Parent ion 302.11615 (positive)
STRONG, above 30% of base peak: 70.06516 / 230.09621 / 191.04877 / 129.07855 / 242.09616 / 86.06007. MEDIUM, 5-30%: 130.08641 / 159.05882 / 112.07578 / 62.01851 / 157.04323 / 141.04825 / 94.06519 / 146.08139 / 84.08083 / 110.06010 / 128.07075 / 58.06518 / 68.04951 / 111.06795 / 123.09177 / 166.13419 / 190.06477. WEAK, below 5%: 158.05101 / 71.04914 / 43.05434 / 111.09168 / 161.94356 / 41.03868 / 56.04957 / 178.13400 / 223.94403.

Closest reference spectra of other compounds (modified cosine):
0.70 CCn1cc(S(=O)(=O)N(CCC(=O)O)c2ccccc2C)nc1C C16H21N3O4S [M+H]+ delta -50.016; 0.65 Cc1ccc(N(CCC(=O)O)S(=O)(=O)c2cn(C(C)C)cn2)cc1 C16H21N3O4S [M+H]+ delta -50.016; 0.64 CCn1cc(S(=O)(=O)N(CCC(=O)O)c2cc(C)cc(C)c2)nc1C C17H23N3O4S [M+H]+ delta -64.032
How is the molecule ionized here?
[M+H]+
Formula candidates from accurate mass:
C9H17F2N3O6 (+1.1 ppm), C10H21F2N3OS2 (-1.8 ppm), C13H20FN3S2 (+2.0 ppm), C12H19N3O4S (-2.5 ppm); 22 CHNOPSFCl formulas within 5 ppm
Formula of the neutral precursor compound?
C12H19N3O4S
Canonical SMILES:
CC(C)c1ncc(S(=O)(=O)N(CCC(=O)O)C2CC2)[nH]1
MS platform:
Orbitrap ID-X
Which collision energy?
NCE 30%
